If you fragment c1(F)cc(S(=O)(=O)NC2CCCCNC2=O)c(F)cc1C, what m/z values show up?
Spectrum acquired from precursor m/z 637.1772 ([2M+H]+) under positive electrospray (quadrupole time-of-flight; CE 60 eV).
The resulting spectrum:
248.019[100] C9H8F2NO3S+;84.082[23] C5H10N+;71.062[21] C3H7N2+;82.067[12] C5H8N+
Ion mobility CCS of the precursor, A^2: 233.6
